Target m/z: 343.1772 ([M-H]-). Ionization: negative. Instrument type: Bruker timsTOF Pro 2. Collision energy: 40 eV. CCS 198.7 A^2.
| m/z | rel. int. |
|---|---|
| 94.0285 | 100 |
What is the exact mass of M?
344.1848
Q: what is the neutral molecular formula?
C18H24N4O3
Structure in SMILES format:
COC1CC(COc2cccnc2)N(C(=O)c2cc(C(C)C)[nH]n2)C1
